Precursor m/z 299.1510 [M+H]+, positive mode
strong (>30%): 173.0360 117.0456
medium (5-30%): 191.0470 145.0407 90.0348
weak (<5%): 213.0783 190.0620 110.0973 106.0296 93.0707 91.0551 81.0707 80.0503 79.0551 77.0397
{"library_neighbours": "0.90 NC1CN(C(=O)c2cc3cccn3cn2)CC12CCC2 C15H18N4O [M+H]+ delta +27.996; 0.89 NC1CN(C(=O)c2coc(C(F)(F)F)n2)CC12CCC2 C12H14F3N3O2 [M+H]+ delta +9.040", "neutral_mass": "298.1430", "formula": "C16H18N4O2", "fragments": "173.0360 C9H5N2O2+, 145.0407 C8H5N2O+, 117.0456 C7H5N2+, 93.0707 C7H9+, 90.0348 C6H4N+", "smiles": "NC1CN(C(=O)c2coc(-c3cccnc3)n2)CC12CCC2", "instrument": "Bruker timsTOF Pro 2", "collision_energy": "40 eV", "ccs": "172.1"}
